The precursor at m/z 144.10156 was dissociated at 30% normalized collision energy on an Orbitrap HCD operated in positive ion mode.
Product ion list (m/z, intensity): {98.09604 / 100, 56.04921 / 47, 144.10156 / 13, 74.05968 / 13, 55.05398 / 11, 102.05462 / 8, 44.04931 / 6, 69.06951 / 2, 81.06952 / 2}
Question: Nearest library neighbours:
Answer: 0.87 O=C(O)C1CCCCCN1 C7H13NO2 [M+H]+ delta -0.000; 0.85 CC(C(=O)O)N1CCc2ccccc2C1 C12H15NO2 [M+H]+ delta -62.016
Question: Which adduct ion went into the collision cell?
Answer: [M+H]+
Question: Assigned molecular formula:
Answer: C7H13NO2
Question: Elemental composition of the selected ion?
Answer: C7H14NO2+
Question: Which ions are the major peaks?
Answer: 102.05462 C4H8NO2+; 98.09604 C6H12N+; 74.05968 C3H8NO+; 56.04921 C3H6N+; 55.05398 C4H7+; 44.04931 C2H6N+
Question: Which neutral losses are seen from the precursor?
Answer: CH2O2 (formic acid (or H2O + CO)) to 98.09604
Question: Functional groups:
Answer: carboxylic acid; tertiary amine
Question: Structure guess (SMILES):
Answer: CC1CN(C(C)C(=O)O)C1
